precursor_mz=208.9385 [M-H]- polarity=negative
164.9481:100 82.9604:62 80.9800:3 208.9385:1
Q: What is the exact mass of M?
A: 209.9457
Q: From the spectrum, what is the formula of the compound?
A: C5H3FO4S2
Q: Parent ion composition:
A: C5H2FO4S2-
Q: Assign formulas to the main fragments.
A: 164.9481 C4H2FO2S2-, 82.9604 FO2S-
Q: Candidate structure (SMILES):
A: O=C(O)c1cc(S(=O)(=O)F)cs1
Q: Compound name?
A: 4-(fluorosulfonyl)thiophene-2-carboxylic acid
Q: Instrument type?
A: Orbitrap ID-X
Q: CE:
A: NCE 15/20/60 merged
